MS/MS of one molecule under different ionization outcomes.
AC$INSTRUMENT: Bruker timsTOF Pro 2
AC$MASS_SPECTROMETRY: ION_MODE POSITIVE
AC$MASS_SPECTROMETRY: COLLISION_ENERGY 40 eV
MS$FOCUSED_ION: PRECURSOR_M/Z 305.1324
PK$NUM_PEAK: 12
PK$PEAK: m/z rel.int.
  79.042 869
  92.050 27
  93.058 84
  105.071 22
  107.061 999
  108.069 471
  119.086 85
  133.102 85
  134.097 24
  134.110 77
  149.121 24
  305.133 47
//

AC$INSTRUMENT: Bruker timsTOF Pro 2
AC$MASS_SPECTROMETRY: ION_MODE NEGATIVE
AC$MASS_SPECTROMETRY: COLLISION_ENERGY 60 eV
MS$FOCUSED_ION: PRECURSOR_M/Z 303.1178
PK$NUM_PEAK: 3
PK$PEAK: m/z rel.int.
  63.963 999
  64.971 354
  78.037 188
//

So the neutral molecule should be 304.1251 from 305.1324 as [M+H]+, 304.1251 from 303.1178 as [M-H]-.
Question: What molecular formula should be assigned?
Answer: C16H20N2O2S
Question: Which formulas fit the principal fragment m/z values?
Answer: from the [M-H]- precursor, 64.971 HO2S-; 63.963 O2S-
Question: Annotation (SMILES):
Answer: c1(C)cc(C)c(C)c(S(=O)(=O)NCc2cccnc2)c1C
